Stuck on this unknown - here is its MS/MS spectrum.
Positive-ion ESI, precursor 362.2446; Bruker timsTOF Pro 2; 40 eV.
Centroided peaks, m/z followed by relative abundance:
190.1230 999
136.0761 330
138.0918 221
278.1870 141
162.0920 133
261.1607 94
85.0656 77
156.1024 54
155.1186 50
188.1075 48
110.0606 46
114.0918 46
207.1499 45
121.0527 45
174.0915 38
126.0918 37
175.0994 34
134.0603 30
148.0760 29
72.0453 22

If [M+H]+ is correct, the neutral compound is 362.2446 - 1.0073 = 361.2373 Da.
Considering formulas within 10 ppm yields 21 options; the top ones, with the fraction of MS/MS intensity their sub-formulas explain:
C20H31N3O3 +2.2 ppm, 96%
C25H31NO -9.0 ppm, 81%
C16H27N9O +9.6 ppm, 85%
The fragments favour C20H31N3O3 (+2.2 ppm; RDBE 7).
Fragment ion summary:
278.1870 C15H24N3O2+, loss of C5H8O
261.1607 C15H21N2O2+, loss of C5H11NO
190.1230 C12H16NO+, loss of C8H16N2O2
162.0920 C10H12NO+, loss of C10H20N2O2
138.0918 C8H12NO+, loss of C12H20N2O2
136.0761 C8H10NO+, loss of C12H22N2O2
85.0656 C5H9O+, loss of C15H23N3O2
Answer: C20H31N3O3, COc1ccccc1N1CCC(NC(=O)CCNC(=O)CC(C)C)CC1
